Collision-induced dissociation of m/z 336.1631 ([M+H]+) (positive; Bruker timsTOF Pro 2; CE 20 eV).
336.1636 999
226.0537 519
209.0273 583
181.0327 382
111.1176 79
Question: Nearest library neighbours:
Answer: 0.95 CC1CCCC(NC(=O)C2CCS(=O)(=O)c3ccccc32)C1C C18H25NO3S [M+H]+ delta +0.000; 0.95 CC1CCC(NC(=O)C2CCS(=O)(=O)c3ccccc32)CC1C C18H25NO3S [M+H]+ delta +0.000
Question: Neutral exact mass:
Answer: 335.1555
Question: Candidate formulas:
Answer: C18H25NO3S (+0.9 ppm), C15H24ClF2N3O (-5.3 ppm), C16H22FN5S (-6.5 ppm), C10H22ClN9O2 (-8.0 ppm), C11H25F3N3O3P (-8.2 ppm); 37 CHNOPSFCl formulas within 10 ppm
Question: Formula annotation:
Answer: C18H25NO3S
Question: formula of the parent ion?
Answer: C18H26NO3S+
Question: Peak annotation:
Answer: 226.0537 C10H12NO3S+, 209.0273 C10H9O3S+, 181.0327 C9H9O2S+, 111.1176 C8H15+
Question: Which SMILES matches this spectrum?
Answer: CC1CCCC(C)C1NC(=O)C1CCS(=O)(=O)c2ccccc21
